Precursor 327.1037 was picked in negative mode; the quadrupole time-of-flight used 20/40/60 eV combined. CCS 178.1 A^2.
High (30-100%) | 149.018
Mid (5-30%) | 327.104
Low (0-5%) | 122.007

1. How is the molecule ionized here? [M-H]-
2. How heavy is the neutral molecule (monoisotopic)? 328.1106
3. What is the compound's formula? C15H16N6OS
4. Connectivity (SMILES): Cc1nnc(CNC(=O)Nc2nc3ccccc3s2)n1C1CC1
